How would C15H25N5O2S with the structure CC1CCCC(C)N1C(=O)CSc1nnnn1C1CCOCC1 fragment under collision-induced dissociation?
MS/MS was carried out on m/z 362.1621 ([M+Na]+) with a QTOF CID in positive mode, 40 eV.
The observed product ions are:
over 30%: 134.095
5 to 30%: 154.123, 170.079, 197.127, 98.097
up to 5%: 176.104, 121.045, 153.058, 126.090, 334.155
